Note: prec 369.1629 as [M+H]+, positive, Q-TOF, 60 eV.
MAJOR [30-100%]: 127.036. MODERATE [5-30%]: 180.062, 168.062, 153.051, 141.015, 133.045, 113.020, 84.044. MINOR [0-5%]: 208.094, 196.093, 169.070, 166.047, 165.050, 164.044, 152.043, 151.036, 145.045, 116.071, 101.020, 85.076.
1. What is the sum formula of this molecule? C18H22F2N2O4
2. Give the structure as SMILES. COC(=O)CCN1CCC(NC2CCOC2c2ccc(F)c(F)c2)C1=O
